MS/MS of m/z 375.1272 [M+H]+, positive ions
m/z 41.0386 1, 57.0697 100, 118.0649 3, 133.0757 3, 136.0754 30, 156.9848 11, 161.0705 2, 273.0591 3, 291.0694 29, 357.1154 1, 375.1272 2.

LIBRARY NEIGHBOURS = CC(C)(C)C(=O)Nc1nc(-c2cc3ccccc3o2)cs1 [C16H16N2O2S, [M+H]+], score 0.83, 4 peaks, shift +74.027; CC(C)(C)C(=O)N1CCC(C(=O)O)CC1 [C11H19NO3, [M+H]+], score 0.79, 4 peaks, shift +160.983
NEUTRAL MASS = 374.1197
CANDIDATE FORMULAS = C20H20ClFN2O2 (+0.5 ppm), C11H16F2N10OS (+0.5 ppm), C17H21ClF2N2O3 (-2.5 ppm), C15H20ClF5N2O (+4.0 ppm); 61 CHNOPSFCl formulas within 5 ppm
FORMULA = C20H20ClFN2O2
DIAGNOSTIC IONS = 57.0697 = butyl cation
SMILES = CC(C)(C)C(=O)N1CCc2ccc(NC(=O)c3ccc(F)cc3Cl)cc21
INSTRUMENT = Orbitrap ID-X
COLLISION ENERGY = NCE 45
